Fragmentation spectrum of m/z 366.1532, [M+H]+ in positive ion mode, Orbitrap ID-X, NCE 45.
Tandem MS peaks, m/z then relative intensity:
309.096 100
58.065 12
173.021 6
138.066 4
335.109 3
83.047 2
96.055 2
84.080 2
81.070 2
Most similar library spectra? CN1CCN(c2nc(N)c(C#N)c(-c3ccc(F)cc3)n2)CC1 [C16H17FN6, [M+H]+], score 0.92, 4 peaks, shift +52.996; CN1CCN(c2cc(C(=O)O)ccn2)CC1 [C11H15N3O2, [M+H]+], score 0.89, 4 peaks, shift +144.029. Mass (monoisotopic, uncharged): 365.1463. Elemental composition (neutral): C17H18F3N5O. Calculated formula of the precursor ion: C17H19F3N5O+. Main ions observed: 309.096 C14H12F3N4O+; 173.021 C8H4F3O+; 58.065 C3H8N+. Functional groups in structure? amide, tertiary amine, benzene ring, piperazine, pyrimidine, trifluoromethyl. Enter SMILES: CN1CCN(c2ncc(NC(=O)c3ccc(C(F)(F)F)cc3)cn2)CC1.
